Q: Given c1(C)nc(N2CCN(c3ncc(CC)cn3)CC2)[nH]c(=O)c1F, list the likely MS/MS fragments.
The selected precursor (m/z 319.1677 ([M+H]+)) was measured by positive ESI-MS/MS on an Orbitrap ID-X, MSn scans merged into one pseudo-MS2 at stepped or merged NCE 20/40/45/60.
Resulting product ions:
#m/e, Intensity, annotation
53.0385, 0.05, C4H5+
54.0338, 0.04, C3H4N+
72.0243, 0.10, 
80.0493, 0.06, 
99.0352, 0.04, C4H4FN2+
107.0603, 0.04, C6H7N2+
108.0806, 0.06, 
123.0915, 0.05, 
125.0708, 0.04, 
127.0300, 0.04, C5H4FN2O+
134.0712, 0.05, C7H8N3+
135.0789, 0.16, 
150.1024, 1.00, C8H12N3+
153.0457, 0.15, C7H6FN2O+
170.0723, 0.68, C7H9FN3O+
176.1182, 0.06, C10H14N3+
196.0880, 0.05, C9H11FN3O+
319.1674, 0.69, C15H20FN6O+
